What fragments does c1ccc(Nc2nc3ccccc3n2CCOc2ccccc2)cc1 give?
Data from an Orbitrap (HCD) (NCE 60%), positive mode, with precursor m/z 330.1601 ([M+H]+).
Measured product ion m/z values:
major at m/z 133.063 [C7H7N3+], 208.087 [C13H10N3+], 209.095 [C13H11N3+].
moderate at m/z 91.054 [C7H7+], 105.070 [C8H9+], 119.060 [C7H7N2+], 210.103 [C13H12N3+], 236.118 [C15H14N3+].
minor at m/z 93.070 [C7H9+], 95.049 [C6H7O+], 105.044, 121.064 [C8H9O+].
